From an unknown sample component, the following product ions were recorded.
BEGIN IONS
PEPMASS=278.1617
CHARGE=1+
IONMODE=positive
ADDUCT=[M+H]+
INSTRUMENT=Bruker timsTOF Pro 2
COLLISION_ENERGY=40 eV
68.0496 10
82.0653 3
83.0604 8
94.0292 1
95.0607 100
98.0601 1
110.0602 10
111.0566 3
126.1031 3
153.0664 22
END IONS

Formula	C13H19N5O2
Smiles	Cc1noc(C)c1CNC(=O)N(C)Cc1cnn(C)c1
